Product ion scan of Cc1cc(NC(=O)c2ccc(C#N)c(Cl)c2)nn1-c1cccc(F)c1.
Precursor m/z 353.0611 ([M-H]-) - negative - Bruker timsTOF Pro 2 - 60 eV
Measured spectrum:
m/z (Th) | Relative intensity
---: | ---:
122.0356 | 1.000
135.0367 | 0.131
135.9952 | 0.136
147.0417 | 0.025
189.0447 | 0.044
196.0510 | 0.032
203.9964 | 0.058
223.0622 | 0.039
